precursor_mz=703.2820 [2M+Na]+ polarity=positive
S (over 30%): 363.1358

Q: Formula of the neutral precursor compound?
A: C16H24N2O4S
Q: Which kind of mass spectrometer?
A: Bruker timsTOF Pro 2
Q: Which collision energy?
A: 20 eV
Q: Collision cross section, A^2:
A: 258.9
